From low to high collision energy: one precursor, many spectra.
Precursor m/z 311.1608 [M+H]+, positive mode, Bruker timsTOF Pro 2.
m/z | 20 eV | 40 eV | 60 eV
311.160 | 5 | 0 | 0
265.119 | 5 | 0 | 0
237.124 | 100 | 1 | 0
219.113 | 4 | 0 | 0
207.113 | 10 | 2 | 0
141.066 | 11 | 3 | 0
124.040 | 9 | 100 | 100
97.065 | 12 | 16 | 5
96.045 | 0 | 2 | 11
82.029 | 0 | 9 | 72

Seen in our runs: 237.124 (C12H17N2O3+) tops the low-energy scan, 124.040 (C6H6NO2+) tops the high-energy scan.
formula: C15H22N2O5
name: ethyl 2-[(2,5-dimethyl-1,3-oxazol-4-yl)formamido]-2-(oxan-4-yl)acetate
smiles: CCOC(=O)C(NC(=O)c1nc(C)oc1C)C1CCOCC1
